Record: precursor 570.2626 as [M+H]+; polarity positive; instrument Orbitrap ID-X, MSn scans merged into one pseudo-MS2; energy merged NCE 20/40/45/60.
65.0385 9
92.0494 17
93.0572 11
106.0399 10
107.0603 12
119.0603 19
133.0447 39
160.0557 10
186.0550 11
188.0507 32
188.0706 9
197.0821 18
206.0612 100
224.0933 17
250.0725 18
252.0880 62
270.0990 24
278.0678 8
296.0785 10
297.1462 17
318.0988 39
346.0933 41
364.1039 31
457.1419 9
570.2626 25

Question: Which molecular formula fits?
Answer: C31H32FN7O3
Question: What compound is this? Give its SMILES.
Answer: CN(C)C(=O)c1cc2cnc(Nc3ccc(NC(=O)C4(C(=O)Nc5ccc(F)cc5)CC4)cc3)nc2n1C1CCCC1
Question: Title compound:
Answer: CDK9-IN-8
